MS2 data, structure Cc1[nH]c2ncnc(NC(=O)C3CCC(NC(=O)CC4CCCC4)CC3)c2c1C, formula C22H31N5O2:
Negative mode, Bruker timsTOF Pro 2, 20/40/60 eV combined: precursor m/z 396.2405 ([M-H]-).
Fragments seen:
Medium | 119.062 [C7H7N2-] 134.073 [C7H8N3-]
Large | 161.084 [C8H9N4-] 396.241 [C22H30N5O2-]
CCS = 199.7
